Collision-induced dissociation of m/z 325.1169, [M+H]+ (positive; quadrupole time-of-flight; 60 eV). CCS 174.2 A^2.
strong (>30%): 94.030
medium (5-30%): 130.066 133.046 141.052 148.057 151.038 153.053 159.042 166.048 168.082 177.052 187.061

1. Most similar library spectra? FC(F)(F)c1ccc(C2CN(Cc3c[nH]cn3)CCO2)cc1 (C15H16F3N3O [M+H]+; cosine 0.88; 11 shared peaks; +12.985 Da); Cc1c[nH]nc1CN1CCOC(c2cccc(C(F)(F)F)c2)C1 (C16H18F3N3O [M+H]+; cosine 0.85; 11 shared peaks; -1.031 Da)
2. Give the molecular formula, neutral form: C16H15F3N2O2
3. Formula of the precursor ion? C16H16F3N2O2+
4. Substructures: amide, benzene ring, morpholine, trifluoromethyl
5. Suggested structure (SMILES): O=C(c1ccc[nH]1)N1CCOC(c2ccc(C(F)(F)F)cc2)C1
